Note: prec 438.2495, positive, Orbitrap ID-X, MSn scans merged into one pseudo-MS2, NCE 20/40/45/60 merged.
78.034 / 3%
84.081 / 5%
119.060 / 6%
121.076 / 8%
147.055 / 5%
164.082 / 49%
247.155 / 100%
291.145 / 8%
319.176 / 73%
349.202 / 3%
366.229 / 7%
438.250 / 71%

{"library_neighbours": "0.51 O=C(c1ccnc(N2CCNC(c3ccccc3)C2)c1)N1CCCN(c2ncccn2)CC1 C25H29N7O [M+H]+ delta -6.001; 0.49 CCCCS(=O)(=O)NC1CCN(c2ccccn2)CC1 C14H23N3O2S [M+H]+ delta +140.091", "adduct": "[M+H]+", "formula": "C24H31N5O3", "fragments": "319.176 C16H23N4O3+, 291.145 C14H19N4O3+, 247.155 C13H19N4O+, 164.082 C8H10N3O+, 121.076 C7H9N2+", "groups": "amide, secondary amine, carbamate, benzene ring, pyridine, piperidine, piperazine", "smiles": "CCOC(=O)N1CCC(NC(=O)c2ccnc(N3CCNC(c4ccccc4)C3)c2)CC1", "name": "ETHYL 4-[2-(3-PHENYLPIPERAZIN-1-YL)PYRIDINE-4-AMIDO]PIPERIDINE-1-CARBOXYLATE"}
